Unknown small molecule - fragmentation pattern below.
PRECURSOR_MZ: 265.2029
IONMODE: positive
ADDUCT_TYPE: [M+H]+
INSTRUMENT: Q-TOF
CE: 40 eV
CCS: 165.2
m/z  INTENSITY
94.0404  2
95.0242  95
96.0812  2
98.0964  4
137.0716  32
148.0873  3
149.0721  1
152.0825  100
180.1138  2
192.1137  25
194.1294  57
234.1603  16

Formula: C14H24N4O
Smiles: C1N(C(=O)c2ccn(C(C)C)n2)CCN(C)C1(C)C
